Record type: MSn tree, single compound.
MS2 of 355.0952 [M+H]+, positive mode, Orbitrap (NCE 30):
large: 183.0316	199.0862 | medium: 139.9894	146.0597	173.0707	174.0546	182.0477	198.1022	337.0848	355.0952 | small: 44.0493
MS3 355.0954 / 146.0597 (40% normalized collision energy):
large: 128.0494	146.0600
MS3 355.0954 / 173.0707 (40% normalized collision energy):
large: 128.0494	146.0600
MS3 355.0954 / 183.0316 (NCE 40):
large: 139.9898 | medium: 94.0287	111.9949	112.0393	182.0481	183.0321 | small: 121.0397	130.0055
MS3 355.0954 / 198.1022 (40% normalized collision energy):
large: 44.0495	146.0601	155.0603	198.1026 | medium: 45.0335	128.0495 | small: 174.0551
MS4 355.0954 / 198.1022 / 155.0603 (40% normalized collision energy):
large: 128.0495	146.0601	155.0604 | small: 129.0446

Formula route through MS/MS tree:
C18H16ClN4O2+, minus C8H7ClN2O gives C10H9N2O+
C18H16ClN4O2+, minus C10H8N2O gives C8H8ClN2O+
C18H16ClN4O2+, minus C6H4ClNO2 gives C12H12N3+, minus C2H5N gives C10H7N2+
Which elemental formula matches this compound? C18H15ClN4O2. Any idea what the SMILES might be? O=C(NCCNC(=O)c1cccnc1Cl)c1ccc2ccccc2n1. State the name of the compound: N-(2-{[(2-chloro-3-pyridinyl)carbonyl]amino}ethyl)-2-quinolinecarboxamide.
